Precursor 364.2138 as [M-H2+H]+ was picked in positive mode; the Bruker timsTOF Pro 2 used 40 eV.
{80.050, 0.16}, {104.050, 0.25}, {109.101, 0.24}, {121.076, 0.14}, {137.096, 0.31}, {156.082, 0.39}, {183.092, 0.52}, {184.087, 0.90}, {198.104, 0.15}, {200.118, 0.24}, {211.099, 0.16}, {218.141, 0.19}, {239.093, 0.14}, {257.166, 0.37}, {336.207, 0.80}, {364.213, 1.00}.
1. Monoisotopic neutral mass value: 365.2216
2. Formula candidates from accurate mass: C21H27N5O (+1.7 ppm), C21H35NS2 (+3.0 ppm), C20H31NO5 (+5.3 ppm), C16H33FN3O3P (-6.0 ppm), C18H31N5OS (-7.6 ppm); 24 CHNOPSFCl formulas within 10 ppm
3. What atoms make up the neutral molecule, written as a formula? C21H27N5O
4. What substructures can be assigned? amide, primary amine, pyridine
5. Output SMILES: NC1CCCCCCC1C(=O)N1CCc2nnc(-c3ccncc3)cc2C1
